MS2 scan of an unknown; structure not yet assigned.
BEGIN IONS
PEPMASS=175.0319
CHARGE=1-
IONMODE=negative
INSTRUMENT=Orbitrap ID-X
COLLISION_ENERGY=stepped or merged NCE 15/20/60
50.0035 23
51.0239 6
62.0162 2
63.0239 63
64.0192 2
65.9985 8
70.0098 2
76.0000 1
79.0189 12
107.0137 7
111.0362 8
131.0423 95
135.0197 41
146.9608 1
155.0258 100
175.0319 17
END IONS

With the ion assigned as [M-H]-, the free molecule has mass 175.0319 + 1.0073 = 176.0392.
Only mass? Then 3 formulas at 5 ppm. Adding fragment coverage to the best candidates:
C11H9Cl -0.6 ppm, 19%
C6H6F2N2O2 -3.2 ppm, 89%
C9H5FN2O +3.3 ppm, 34%
m/z 131.0423 is explained by C6H6F2N2O2 as C5H5F2N2-; no subformula of C9H5FN2O matches it.
Final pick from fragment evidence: C6H6F2N2O2, at -3.2 ppm, RDBE 4.
Which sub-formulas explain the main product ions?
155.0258 C6H4FN2O2-, loss of hydrogen fluoride (FH)
135.0197 C6H3N2O2-, loss of F2H2
131.0423 C5H5F2N2-, loss of carbon dioxide (CO2)
111.0362 C5H4FN2-, loss of CHFO2
Rough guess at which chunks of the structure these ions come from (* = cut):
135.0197 *C(*)c1n[nH]c(C)c1C(=O)O
131.0423 *c1c(C(F)F)n[nH]c1C
The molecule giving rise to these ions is Cc1[nH]nc(C(F)F)c1C(=O)O (C6H6F2N2O2).
